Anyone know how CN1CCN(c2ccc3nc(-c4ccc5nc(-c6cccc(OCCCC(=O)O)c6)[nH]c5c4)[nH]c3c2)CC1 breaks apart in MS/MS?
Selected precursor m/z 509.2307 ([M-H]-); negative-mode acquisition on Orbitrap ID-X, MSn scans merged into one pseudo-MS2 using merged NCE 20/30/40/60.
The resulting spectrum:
> 30 %: [423.1923, 509.2289]
5–30 %: [339.1112, 352.1190, 364.1187]
≤ 5 %: [311.1166, 324.1001, 338.1158]
